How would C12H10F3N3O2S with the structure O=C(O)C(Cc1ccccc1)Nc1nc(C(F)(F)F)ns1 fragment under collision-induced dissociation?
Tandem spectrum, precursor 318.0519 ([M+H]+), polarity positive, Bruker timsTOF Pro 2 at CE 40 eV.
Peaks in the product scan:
#1 243.0204[1.00]
#2 103.0550[0.95]
#3 252.0414[0.62]
#4 272.0471[0.51]
#5 107.9721[0.35]
#6 148.0218[0.29]
#7 128.0498[0.26]
#8 91.0548[0.23]
#9 160.0222[0.22]
#10 118.0650[0.20]
#11 144.0689[0.19]
#12 135.0269[0.16]
#13 145.0762[0.15]
#14 202.0439[0.11]
#15 77.0396[0.11]
#16 225.0306[0.09]
CCS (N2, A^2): 159.7
